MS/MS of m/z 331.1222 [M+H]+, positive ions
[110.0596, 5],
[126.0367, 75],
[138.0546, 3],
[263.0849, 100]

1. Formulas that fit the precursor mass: C16H18N4O2S (-0.4 ppm), C11H21F2N2O5P (-2.1 ppm), C9H18N10S2 (-2.5 ppm); 32 CHNOPSFCl formulas within 5 ppm
2. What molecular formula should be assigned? C16H18N4O2S
3. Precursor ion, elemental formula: C16H19N4O2S+
4. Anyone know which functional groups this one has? amide, thiophene, pyrazole
5. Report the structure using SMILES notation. c1csc(C(CNC(=O)Cc2c(C)noc2C)n2cccn2)c1
6. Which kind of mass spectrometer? Orbitrap ID-X
7. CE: NCE 20
